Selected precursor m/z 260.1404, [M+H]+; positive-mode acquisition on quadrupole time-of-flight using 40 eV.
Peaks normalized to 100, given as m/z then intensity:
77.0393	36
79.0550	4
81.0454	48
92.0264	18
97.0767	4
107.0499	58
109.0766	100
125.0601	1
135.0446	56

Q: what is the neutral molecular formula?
C14H17N3O2
Give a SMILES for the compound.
CCn1ccnc1CNC(=O)c1cccc(OC)c1
